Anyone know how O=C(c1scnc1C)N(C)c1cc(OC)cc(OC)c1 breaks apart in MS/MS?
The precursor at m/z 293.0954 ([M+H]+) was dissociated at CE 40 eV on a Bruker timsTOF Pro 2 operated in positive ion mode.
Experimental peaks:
strong (>30%): 122.0366 126.0012 137.0605 166.0869 168.1023
medium (5-30%): 70.9949 77.0386 98.0058 107.0494 109.0654 139.0323 151.0626 153.0787 189.0785 190.0864 194.0817 218.0813 233.1012 245.0935 293.0955
CCS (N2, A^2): 168.2
